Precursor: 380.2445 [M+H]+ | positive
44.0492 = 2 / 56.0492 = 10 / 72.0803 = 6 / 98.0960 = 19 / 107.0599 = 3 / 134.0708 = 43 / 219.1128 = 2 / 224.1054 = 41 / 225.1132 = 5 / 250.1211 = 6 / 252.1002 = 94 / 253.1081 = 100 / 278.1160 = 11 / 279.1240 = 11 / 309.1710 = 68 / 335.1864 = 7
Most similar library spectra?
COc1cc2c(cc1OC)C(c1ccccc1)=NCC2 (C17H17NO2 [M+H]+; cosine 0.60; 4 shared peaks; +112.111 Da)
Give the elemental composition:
C22H29N5O
Interpreted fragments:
309.1710 C18H21N4O+; 278.1160 C16H14N4O+; 253.1081 C14H13N4O+; 252.1002 C14H12N4O+; 98.0960 C6H12N+
Best-matching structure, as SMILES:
CCCCOc1ccc(-c2cc3c(N4CCN(CC)CC4)nccn3n2)cc1
Which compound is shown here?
1-[2-(4-BUTOXYPHENYL)PYRAZOLO[1,5-A]PYRAZIN-4-YL]-4-ETHYLPIPERAZINE
Instrument:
Orbitrap ID-X
Energy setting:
60% (normalized)
